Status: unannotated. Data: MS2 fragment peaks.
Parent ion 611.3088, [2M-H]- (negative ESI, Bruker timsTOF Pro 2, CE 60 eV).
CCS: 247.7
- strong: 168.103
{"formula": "C16H22N2O4", "smiles": "Cc1noc(C)c1CC(=O)N1C(C(=O)O)CC2CCCCC21"}
